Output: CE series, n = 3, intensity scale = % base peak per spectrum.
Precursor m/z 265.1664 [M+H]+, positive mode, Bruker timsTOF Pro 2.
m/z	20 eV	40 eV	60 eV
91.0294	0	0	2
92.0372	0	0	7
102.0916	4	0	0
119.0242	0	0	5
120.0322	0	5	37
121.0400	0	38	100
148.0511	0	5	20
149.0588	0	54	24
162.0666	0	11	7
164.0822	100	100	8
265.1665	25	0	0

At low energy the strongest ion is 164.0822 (C8H10N3O+), but at high energy 121.0400 (C6H5N2O+) outgrows it.
FRAGMENTS	164.0822 C8H10N3O+; 162.0666 C8H8N3O+; 148.0511 C7H6N3O+; 121.0400 C6H5N2O+; 120.0322 C6H4N2O+
FORMULA	C13H20N4O2
SMILES	COC1(C)CN(C(=O)Nc2ccc(N(C)C)nc2)C1
